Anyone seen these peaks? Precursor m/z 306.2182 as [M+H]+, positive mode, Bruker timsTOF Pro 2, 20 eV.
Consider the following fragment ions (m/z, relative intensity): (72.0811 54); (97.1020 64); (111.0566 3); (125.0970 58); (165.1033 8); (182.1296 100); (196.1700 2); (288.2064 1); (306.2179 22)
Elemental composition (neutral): C17H27N3O2. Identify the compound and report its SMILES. CC(C)C(NC(=O)CC1CCCCC1)c1nc(C2CC2)no1.
